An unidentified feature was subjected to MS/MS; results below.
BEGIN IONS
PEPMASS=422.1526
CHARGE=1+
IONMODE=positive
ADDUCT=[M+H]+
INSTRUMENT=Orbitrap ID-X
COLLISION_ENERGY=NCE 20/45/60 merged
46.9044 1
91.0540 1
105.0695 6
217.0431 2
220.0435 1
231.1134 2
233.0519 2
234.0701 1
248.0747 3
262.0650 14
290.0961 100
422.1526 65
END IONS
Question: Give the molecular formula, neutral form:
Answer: C23H23N3O3S
Question: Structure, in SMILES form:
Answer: CCN1C(=O)COc2ccc(-c3nc(NC(=O)CCc4ccccc4)sc3C)cc21
